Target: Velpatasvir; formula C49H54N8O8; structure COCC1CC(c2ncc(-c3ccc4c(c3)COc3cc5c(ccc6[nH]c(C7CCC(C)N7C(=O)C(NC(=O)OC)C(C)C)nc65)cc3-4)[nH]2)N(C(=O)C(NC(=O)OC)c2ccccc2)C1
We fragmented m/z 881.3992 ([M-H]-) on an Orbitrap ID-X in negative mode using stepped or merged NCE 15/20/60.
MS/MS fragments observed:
big peaks (above 30% of base peak): [141.067 [C6H9N2O2-] 175.051 [C9H7N2O2-] 849.371 [C48H49N8O7-] 881.399 [C49H53N8O8-]]
